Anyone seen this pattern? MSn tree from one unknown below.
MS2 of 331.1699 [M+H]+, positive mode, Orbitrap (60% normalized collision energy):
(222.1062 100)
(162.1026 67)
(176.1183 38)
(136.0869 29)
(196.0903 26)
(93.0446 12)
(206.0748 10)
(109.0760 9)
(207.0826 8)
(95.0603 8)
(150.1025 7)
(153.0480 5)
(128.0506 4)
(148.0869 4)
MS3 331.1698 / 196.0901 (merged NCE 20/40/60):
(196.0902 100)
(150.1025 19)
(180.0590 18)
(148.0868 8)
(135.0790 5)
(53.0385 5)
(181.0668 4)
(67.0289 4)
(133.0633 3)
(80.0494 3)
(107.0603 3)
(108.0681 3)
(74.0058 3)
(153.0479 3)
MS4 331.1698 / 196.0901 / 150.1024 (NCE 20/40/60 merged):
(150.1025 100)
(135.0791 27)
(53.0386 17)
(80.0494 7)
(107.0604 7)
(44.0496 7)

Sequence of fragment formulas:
C16H23N6S+, minus C7H9N3 gives C9H14N3S+, minus CH2S gives C8H12N3+
Which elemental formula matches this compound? C16H22N6S
Best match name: 4-ethyl-6-[4-(2-methylpyrimidin-4-yl)piperazin-1-yl]-2-(methylsulfanyl)pyrimidine
Structure, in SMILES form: CCc1cc(N2CCN(c3ccnc(C)n3)CC2)nc(SC)n1
